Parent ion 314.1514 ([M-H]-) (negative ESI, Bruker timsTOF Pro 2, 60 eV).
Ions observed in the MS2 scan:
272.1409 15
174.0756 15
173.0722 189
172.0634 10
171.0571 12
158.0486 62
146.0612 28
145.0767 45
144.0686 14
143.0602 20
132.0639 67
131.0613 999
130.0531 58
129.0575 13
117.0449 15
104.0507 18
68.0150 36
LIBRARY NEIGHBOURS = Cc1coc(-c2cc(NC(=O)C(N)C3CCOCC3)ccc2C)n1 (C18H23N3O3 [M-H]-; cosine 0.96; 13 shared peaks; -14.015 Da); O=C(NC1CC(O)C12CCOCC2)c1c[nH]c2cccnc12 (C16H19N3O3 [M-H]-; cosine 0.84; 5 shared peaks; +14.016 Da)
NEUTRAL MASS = 315.1583
FORMULA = C17H21N3O3
GROUPS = amide; primary amine; benzene ring
SMILES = c1cnc(-c2cc(NC(=O)C(N)C3CCOCC3)ccc2C)o1
